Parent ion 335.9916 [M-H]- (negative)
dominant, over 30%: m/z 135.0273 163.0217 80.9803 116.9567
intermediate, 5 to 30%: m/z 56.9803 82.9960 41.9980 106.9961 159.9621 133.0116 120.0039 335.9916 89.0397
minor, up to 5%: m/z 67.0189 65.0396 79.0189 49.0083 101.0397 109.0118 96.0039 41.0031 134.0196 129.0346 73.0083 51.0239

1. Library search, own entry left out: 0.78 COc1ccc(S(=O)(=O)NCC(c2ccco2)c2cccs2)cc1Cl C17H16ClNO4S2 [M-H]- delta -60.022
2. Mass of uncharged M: 336.9998
3. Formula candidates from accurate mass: C11H10F2NO5PS (+1.0 ppm), C15H12ClNO2S2 (-2.7 ppm), C9H17Cl2NO4S2 (+3.8 ppm); 52 CHNOPSFCl formulas within 5 ppm
4. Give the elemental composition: C15H12ClNO2S2
5. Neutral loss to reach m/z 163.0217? C6H4ClNOS
6. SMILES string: O=C(NCC(c1ccco1)c1cccs1)c1ccc(Cl)s1
7. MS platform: Orbitrap ID-X, MSn scans merged into one pseudo-MS2
8. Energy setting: merged NCE 20/30/40/60
